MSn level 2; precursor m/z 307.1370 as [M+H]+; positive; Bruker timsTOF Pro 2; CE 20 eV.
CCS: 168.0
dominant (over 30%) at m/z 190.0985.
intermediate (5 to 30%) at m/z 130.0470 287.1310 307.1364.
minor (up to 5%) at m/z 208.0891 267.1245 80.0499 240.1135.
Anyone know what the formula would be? C15H16F2N4O
Which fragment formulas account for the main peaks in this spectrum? 287.1310 C15H16FN4O+, 267.1245 C15H15N4O+, 190.0985 C10H12N3O+, 130.0470 C6H6F2N+
Structural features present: lactam, pyridine
Structure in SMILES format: c1(N2CCCC2=O)ccc(NCc2cccn2C(F)F)nc1
Substance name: 1-[6-({[1-(difluoromethyl)-1H-pyrrol-2-yl]methyl}amino)pyridin-3-yl]pyrrolidin-2-one
